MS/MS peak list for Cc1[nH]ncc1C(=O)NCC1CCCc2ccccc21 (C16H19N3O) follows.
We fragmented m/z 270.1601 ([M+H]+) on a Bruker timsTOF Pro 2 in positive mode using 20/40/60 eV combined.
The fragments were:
Peak m/z|rel_int|label
76.033|10|C6H4+
91.055|31|C7H7+
109.041|90|C5H5N2O+
145.102|100|C11H13+
149.106|10|
